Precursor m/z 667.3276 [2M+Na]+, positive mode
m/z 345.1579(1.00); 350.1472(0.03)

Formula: C20H22N2O2
Fragments: 345.1579 C20H22N2NaO2+
Instrument: Bruker timsTOF Pro 2
Collision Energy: 40 eV
Ccs: 255.5
